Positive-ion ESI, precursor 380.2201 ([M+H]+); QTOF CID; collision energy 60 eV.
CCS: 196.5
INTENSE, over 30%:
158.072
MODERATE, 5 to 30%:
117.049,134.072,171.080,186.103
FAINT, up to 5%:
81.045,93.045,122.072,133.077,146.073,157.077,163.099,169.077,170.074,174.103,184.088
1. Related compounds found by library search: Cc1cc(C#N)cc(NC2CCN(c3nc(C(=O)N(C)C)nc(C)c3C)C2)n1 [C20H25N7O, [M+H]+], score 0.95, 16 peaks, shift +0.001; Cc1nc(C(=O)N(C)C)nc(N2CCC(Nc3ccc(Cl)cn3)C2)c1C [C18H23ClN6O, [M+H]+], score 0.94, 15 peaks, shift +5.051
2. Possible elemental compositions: C20H25N7O (+2.0 ppm), C16H33N3O5S (-3.3 ppm), C12H29F4N7S (-3.4 ppm), C12H29N9O3S (+3.7 ppm), C25H27F2N (+4.4 ppm); 42 CHNOPSFCl formulas within 10 ppm
3. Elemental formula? C20H25N7O
4. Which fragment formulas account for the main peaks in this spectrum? 186.103 C11H12N3+, 174.103 C10H12N3+, 163.099 C8H11N4+, 158.072 C9H8N3+, 134.072 C7H8N3+
5. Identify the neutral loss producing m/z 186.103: C9H14N4O
6. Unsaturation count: 12
7. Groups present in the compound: amide, nitrile, pyridine, pyrrolidine, pyrimidine
8. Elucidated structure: Cc1cc(NC2CCN(c3nc(C(=O)N(C)C)nc(C)c3C)C2)ncc1C#N
